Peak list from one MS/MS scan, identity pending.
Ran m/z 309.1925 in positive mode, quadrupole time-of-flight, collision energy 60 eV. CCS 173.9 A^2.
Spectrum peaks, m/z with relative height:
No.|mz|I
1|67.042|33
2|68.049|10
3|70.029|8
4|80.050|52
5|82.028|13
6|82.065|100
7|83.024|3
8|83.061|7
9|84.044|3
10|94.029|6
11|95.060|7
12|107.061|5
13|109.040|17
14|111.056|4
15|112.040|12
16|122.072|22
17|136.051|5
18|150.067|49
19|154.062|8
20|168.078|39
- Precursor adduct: [M+H]+
- What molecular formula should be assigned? C15H24N4O3
- Structure, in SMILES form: CCOC(=O)c1cnc(N(C)C2CCN(OC)CC2)nc1C
